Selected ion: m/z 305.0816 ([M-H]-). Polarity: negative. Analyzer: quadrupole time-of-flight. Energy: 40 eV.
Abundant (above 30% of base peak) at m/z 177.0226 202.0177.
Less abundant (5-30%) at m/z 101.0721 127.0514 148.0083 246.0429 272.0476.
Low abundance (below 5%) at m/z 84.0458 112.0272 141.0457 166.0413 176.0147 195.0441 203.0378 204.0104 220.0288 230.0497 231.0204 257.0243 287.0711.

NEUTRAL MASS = 306.0884
PRECURSOR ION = C14H14ClN4O2-
FRAGMENTS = 272.0476 C13H9ClN4O-, 246.0429 C12H9ClN3O-, 230.0497 C12H9ClN3-, 202.0177 C10H5ClN3-, 177.0226 C9H6ClN2-, 166.0413 C10H4N3-, 127.0514 C5H7N2O2-, 101.0721 C4H9N2O-
FORMULA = C14H15ClN4O2
SMILES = CNC(=O)C(C)NC(=O)c1c[nH]nc1-c1cccc(Cl)c1
